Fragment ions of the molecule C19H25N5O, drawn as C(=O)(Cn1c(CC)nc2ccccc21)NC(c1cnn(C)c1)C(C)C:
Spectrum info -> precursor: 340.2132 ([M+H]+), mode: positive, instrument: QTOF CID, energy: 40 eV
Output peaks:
204.1137 100
187.0871 5
159.0923 13
147.0921 20
137.1078 27
95.0609 13
